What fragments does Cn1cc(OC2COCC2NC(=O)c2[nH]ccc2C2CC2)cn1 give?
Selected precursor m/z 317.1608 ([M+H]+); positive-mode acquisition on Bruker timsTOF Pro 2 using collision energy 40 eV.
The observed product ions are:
Mz: 106.0658, int: 1.00, ion: C7H8N+
Mz: 79.0552, int: 0.16
Mz: 134.0608, int: 0.08, ion: C8H8NO+
Mz: 77.0397, int: 0.07, ion: C6H5+
Mz: 99.0560, int: 0.05, ion: C4H7N2O+
Mz: 203.1184, int: 0.03, ion: C12H15N2O+
Mz: 184.1086, int: 0.03, ion: C8H14N3O2+
Mz: 149.0710, int: 0.02, ion: C8H9N2O+
